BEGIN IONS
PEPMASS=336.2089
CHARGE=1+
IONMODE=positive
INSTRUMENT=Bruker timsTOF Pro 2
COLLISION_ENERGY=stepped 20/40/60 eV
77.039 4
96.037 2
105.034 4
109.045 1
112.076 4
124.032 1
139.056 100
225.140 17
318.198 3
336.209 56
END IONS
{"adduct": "[M+H]+", "formula": "C18H26FN3O2", "fragments": "225.140 C12H18FN2O+, 139.056 C8H8FO+, 112.076 C6H10NO+, 105.034 C7H5O+, 77.039 C6H5+", "smiles": "COc1ccc(CN2CCN(C(=O)C3CCC(N)C3)CC2)cc1F"}
